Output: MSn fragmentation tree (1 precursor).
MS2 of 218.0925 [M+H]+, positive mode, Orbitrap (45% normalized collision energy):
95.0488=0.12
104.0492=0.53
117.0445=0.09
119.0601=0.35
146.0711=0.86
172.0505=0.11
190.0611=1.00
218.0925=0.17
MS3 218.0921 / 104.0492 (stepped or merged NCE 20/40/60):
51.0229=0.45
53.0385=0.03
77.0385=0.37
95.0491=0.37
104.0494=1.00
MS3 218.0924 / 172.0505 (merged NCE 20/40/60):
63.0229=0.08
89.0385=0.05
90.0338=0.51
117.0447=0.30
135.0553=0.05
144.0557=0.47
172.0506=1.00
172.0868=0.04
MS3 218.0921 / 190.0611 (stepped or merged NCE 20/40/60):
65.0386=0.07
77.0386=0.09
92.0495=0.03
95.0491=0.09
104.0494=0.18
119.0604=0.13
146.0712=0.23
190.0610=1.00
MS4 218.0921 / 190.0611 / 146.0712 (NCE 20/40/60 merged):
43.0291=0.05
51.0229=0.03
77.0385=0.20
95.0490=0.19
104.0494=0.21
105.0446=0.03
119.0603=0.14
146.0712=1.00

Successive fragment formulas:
C11H12N3O2+, minus C2H6O gives C9H6N3O+
C11H12N3O2+, minus C2H4 gives C9H8N3O2+, minus CO2 gives C8H8N3+
formula: C11H11N3O2
smiles: CCn1cnnc1-c1ccc(C(=O)O)cc1
name: 4-(4-ethyl-4H-1,2,4-triazol-3-yl)benzoic acid
